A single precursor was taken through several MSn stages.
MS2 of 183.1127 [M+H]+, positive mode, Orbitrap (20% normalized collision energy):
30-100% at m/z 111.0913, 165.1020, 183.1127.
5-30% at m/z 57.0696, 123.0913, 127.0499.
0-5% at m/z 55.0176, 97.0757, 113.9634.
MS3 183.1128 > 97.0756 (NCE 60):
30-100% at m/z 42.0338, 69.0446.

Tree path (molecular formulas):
C9H15N2O2+ -(C4H6O2)-> C5H9N2+
Question: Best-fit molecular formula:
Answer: C9H14N2O2
Question: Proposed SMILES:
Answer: Cc1nn(CCC(=O)O)c(C)c1C
